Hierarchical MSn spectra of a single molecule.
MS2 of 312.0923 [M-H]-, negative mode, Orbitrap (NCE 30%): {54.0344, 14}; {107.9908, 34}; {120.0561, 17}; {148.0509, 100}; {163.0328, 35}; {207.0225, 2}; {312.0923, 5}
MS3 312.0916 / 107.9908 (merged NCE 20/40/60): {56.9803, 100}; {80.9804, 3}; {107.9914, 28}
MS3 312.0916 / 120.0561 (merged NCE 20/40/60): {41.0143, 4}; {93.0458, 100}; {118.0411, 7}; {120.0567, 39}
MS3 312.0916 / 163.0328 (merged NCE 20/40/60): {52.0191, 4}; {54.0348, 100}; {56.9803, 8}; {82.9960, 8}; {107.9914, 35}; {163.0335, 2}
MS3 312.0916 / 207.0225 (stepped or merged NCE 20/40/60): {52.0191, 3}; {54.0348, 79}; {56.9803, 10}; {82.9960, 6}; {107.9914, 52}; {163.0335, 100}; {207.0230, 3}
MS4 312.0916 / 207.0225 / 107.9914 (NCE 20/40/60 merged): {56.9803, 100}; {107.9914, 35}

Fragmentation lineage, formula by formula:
C15H14N5OS-, minus C9H8N2OS gives C6H6N3-
C15H14N5OS-, minus C7H7N3O gives C8H7N2S-
1. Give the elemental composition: C15H15N5OS
2. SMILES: Cc1cc(CNC(=O)c2cc(-c3cccs3)nn2C)ncn1
